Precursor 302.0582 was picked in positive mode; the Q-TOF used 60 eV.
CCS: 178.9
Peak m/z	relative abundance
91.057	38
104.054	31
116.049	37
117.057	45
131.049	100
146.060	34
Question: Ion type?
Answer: [M+H-NH3]+
Question: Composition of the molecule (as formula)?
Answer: C16H15ClN2O3
Question: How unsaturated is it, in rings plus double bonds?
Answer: 10
Question: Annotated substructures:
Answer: amide, benzene ring, aryl chloride
Question: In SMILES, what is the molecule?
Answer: NC(=O)Cc1ccc(NC(=O)COc2ccc(Cl)cc2)cc1
